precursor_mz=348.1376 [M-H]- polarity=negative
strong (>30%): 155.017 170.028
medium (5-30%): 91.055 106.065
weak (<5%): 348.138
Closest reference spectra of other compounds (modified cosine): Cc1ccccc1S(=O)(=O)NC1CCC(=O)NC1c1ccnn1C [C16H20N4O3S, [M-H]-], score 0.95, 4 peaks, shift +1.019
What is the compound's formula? C17H23N3O3S
What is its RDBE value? 8
Structural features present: sulfonamide; benzene ring; pyrazole
Write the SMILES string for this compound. Cc1ccccc1S(=O)(=O)NCC1CCCOC1c1cnn(C)c1
Instrument: Bruker timsTOF Pro 2
CE: 40 eV
Collision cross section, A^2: 199.5
